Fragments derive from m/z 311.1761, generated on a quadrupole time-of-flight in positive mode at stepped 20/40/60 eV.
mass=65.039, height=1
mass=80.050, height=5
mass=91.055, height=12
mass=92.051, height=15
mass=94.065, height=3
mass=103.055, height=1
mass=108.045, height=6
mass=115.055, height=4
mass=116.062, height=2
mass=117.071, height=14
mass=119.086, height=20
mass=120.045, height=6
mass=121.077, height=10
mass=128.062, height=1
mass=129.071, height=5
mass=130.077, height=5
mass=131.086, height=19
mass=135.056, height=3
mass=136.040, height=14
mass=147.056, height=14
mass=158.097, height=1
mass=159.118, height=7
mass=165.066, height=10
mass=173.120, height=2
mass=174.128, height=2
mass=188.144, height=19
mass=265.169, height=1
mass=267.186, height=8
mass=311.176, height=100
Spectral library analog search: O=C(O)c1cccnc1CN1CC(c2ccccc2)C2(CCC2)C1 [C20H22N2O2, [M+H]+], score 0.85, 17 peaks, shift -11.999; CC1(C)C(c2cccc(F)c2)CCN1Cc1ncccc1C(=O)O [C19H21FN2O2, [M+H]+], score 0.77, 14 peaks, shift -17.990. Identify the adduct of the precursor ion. [M+H]+. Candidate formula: C19H22N2O2. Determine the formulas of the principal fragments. 188.144 C13H18N+; 131.086 C10H11+; 119.086 C9H11+. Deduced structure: CCc1ccc(C2CCN(Cc3ncccc3C(=O)O)C2)cc1.
